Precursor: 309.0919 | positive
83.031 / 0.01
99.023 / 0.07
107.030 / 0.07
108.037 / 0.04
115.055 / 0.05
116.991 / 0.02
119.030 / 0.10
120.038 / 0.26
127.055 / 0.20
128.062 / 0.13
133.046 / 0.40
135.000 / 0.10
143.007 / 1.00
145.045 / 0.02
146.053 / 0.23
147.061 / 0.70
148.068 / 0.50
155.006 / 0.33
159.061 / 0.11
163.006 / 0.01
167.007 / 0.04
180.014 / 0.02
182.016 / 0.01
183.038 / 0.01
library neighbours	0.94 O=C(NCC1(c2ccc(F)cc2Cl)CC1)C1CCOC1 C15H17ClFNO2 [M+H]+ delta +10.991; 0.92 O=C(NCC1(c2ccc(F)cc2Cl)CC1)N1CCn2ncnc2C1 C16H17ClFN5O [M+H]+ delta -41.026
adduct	[M+H]+
neutral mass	308.0840
candidate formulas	C14H14ClFN4O (+2.0 ppm), C16H14F2O4 (-4.5 ppm), C10H20F3O3PS (+7.6 ppm), C19H16O2S (-8.0 ppm); 63 CHNOPSFCl formulas within 10 ppm
formula	C14H14ClFN4O
precursor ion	C14H15ClFN4O+
smiles	N(CC1(c2ccc(F)cc2Cl)CC1)C(=O)Cn1ccnn1
instrument	Bruker timsTOF Pro 2
collision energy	60 eV
ccs	169.5
